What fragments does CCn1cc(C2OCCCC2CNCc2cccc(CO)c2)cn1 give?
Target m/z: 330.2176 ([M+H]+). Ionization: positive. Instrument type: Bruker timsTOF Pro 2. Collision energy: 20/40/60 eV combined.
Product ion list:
Abundant (30-100%) | 121.0650 [C8H9O+]; 181.1342 [C10H17N2O+]
Less abundant (5-30%) | 77.0384 [C6H5+]; 109.0762 [C6H9N2+]; 150.0915 [C9H12NO+]; 330.2170 [C19H28N3O2+]
Low abundance (0-5%) | 81.0444 [C4H5N2+]; 91.0543 [C7H7+]; 135.0921 [C8H11N2+]; 193.1336 [C11H17N2O+]
Collision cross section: 179.0
